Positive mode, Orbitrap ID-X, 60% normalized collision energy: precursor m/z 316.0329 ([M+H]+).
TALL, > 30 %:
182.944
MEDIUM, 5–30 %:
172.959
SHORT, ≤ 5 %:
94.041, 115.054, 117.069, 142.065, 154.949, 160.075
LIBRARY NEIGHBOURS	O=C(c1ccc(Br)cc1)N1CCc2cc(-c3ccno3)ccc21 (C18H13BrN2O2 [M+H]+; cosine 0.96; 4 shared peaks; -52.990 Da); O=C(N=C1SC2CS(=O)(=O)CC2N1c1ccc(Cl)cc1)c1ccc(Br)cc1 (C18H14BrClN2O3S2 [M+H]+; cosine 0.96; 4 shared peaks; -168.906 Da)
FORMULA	C16H14BrNO
PRECURSOR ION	C16H15BrNO+
FRAGMENTS	182.944 C7H4BrO+
SMILES	O=C(c1ccc(Br)cc1)N1CCc2ccccc2C1
